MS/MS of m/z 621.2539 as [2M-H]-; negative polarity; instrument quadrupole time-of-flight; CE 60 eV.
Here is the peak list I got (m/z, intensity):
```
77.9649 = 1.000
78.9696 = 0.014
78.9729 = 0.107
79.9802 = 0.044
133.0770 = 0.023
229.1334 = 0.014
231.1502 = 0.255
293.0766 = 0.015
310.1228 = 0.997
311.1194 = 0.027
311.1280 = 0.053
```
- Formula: C14H21N3O3S
- SMILES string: CCC(CC)C(=O)Nc1ccc2c(c1)N(S(N)(=O)=O)CC2
